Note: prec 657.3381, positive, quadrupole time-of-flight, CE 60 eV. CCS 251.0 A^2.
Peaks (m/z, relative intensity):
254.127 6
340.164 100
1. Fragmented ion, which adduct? [2M+Na]+
2. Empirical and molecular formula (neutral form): C17H23N3O3
3. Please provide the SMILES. COC(=O)CCN(CC(C)C)C(=O)c1nc(C)n2ccccc12
4. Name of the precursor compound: methyl 3-(1-{3-methylimidazo[1,5-a]pyridin-1-yl}-N-(2-methylpropyl)formamido)propanoate
